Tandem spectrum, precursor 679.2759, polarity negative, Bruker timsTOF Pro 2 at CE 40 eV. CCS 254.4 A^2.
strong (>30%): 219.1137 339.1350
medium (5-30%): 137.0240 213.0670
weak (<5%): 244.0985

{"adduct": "[2M-H]-", "formula": "C19H20N2O4", "fragments": "339.1350 C19H19N2O4-, 213.0670 C12H9N2O2-, 137.0240 C7H5O3-", "name": "4-[2-(pyridin-3-yloxy)benzamido]cyclohexane-1-carboxylic acid", "smiles": "O=C(NC1CCC(C(=O)O)CC1)c1ccccc1Oc1cccnc1"}
